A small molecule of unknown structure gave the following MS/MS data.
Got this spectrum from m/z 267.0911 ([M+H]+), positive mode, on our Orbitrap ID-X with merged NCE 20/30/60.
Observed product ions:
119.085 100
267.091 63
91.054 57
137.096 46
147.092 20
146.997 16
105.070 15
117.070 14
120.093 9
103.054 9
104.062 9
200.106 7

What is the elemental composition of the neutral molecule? C11H14N4O2S. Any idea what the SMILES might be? Cc1cc(C)c(S(=O)(=O)Nc2ncn[nH]2)c(C)c1. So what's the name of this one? 2,4,6-trimethyl-N-(1H-1,2,4-triazol-3-yl)benzene-1-sulfonamide.
